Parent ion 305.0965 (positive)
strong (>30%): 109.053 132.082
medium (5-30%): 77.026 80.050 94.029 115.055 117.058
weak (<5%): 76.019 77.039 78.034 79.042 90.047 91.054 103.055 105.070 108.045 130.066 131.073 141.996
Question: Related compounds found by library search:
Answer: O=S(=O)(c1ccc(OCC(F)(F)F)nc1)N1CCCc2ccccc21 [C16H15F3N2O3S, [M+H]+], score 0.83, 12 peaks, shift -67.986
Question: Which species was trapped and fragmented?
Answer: [M+H]+
Question: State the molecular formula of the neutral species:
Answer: C15H16N2O3S
Question: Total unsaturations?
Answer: 9
Question: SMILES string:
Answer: COc1ccc(S(=O)(=O)N2CCCc3ccccc32)cn1
Question: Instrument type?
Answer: Bruker timsTOF Pro 2
Question: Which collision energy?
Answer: 60 eV
Question: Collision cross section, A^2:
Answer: 166.5
